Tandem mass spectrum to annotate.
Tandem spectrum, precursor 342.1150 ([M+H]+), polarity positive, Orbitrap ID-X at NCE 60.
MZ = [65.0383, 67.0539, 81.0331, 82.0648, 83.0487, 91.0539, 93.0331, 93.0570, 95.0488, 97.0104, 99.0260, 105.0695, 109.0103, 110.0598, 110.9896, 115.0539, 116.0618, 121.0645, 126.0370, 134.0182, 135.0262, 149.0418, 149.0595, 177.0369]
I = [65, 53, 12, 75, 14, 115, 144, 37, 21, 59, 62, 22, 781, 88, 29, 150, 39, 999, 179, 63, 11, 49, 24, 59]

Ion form [M+H]+; neutral M computed as 342.1150 - 1.0073 = 341.1077.
36 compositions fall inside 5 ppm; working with C19H19NO3S (-2.5 ppm; RDBE 11).
Taking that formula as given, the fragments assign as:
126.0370 C6H8NS+, loss of C13H12O3
121.0645 C8H9O+, loss of C11H11NO2S
115.0539 C9H7+, loss of C10H13NO3S
110.0598 C6H8NO+, loss of C13H12O2S
109.0103 C6H5S+, loss of C13H15NO3
93.0331 C6H5O+, loss of C13H15NO2S
91.0539 C7H7+, loss of C12H13NO3S; benzyl/tropylium
This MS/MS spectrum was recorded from COc1cccc(CC(=O)NCC(c2ccco2)c2cccs2)c1, which has the formula C19H19NO3S.
